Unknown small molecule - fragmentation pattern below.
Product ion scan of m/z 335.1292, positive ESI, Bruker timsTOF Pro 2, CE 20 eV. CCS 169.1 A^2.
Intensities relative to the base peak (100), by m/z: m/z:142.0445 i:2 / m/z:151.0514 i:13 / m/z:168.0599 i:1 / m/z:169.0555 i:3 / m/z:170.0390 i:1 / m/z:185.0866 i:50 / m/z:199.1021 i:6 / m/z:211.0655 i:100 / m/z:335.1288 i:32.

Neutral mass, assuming [M+H]+: 335.1292 - 1.0073 = 334.1219 Da.
Searched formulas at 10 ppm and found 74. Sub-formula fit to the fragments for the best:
C10H21ClF2N4O4 0.0 ppm, 100%
C8H17F3N6O5 +2.0 ppm, 100%
C14H18N6O2S +2.2 ppm, 100%
C9H19ClN10S +4.7 ppm, 100%
C10H18N6O7 -5.3 ppm, 100%
Fragment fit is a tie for C14H18N6O2S and C10H18N6O7. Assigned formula C14H18N6O2S (+2.2 ppm, RDBE 9).
Breaking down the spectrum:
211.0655 C8H11N4OS+, loss of C6H8N2O
185.0866 C7H13N4S+, loss of C7H6N2O2
151.0514 C7H7N2O2+, loss of C7H12N4S
Result: N-(2-methoxypyridin-3-yl)-4-(3-methyl-1,2,4-thiadiazol-5-yl)piperazine-1-carboxamide | C14H18N6O2S | COc1ncccc1NC(=O)N1CCN(c2nc(C)ns2)CC1
